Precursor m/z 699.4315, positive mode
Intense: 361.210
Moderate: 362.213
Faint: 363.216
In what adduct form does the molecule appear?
[2M+Na]+
What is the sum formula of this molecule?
C18H30N2O4
Instrument:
Bruker timsTOF Pro 2
Collision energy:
60 eV
Collision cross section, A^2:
278.9
